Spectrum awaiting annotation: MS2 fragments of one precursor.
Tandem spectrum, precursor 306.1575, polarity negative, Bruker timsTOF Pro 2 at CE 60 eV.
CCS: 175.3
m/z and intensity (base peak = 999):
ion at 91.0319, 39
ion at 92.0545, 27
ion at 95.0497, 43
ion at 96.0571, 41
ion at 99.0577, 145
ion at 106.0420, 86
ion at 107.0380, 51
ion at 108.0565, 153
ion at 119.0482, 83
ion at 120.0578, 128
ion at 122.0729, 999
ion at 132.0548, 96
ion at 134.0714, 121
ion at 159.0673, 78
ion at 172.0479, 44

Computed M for [M-H]-: 306.1575 + 1.0073 = 307.1648
Mass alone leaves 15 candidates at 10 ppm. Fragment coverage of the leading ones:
C14H21N5O3 +1.1 ppm, 99%
C12H18FN9 -7.0 ppm, 90%
C12H20F3N5O +9.1 ppm, 89%
C12H18FN9 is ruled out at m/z 99.0577, a fragment that C14H21N5O3 explains as C4H7N2O-.
C14H21N5O3 is favoured by the fragmentation data (+1.1 ppm; RDBE 7).
Fragment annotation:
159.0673 C8H7N4-, loss of C6H13NO3
134.0714 C7H8N3-, loss of C7H12N2O3
132.0548 C7H6N3-, loss of C7H14N2O3
122.0729 C6H8N3-, loss of C8H12N2O3
120.0578 C6H6N3-, loss of C8H14N2O3
108.0565 C5H6N3-, loss of C9H14N2O3
107.0380 C4H3N4-, loss of C10H17NO3
106.0420 C5H4N3-, loss of C9H16N2O3
99.0577 C4H7N2O-, loss of C10H13N3O2
Cleaved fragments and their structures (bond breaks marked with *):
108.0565 *CC(*)c1nc(C)n[nH]1
106.0420 *CC(*)c1nc(C)n[nH]1
These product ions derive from COC1CC(c2nc(C)n[nH]2)N(C(=O)C2CN(C(C)=O)C2)C1, molecular formula C14H21N5O3.
